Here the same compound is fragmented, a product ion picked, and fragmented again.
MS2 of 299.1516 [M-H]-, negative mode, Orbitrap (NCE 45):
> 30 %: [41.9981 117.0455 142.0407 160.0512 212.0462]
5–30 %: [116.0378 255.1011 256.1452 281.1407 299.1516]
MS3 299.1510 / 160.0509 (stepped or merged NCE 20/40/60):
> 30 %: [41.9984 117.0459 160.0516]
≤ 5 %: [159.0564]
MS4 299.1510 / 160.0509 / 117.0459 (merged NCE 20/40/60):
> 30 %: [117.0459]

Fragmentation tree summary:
C16H19N4O2-, minus C8H13NO gives C8H6N3O-, minus CHNO gives C7H5N2-
FORMULA: C16H20N4O2
SMILES: CC(C)CC1C(=O)NCCN1C(=O)c1cc2cnccc2[nH]1
